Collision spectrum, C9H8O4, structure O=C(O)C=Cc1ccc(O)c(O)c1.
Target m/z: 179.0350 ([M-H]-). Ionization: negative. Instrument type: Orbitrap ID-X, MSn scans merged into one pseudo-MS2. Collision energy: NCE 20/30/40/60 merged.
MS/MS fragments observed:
HIGH | 135.045 [C8H7O2-]
MID | 89.039 [C7H5-]	134.037 [C8H6O2-]	179.034 [C9H7O4-]
LOW | 107.050 [C7H7O-]	117.034 [C8H5O-]
